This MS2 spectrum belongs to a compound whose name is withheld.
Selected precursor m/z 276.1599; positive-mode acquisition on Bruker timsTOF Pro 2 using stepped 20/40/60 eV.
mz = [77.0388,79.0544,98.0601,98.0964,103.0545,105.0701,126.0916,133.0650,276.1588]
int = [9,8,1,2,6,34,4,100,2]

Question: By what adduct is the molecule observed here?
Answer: [M+H]+
Question: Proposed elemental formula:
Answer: C16H21NO3
Question: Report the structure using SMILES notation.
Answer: C1(COC(=O)c2cccc(C)c2C)CC(=O)N(CC)C1
